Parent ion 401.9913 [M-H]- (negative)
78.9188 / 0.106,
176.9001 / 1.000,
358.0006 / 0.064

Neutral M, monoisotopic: 402.9990
Molecular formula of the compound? C17H14BrN3O2S
Which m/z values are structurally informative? 78.9188 = bromide
What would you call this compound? Lesinurad
What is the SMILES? O=C(O)CSc1nnc(Br)n1-c1ccc(C2CC2)c2ccccc12
Instrument: Orbitrap ID-X
CE: NCE 20
